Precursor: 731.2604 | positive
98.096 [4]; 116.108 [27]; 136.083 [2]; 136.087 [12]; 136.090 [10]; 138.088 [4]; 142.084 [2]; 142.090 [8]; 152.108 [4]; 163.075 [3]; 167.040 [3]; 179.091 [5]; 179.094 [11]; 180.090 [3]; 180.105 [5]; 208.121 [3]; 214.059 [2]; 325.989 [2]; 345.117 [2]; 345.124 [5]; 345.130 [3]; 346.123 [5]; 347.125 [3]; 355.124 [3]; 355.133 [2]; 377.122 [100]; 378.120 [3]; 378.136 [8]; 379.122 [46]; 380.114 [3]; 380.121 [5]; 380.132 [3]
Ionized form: [2M+Na]+. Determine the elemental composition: C17H23ClN2O4. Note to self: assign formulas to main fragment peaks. 152.108 C9H14NO+, 116.108 C6H14NO+, 98.096 C6H12N+. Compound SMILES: O1CCOc2cc(CCNC(=O)N3CCCC(CO)C3)cc(Cl)c21. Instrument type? Bruker timsTOF Pro 2. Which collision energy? 60 eV. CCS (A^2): 249.5.
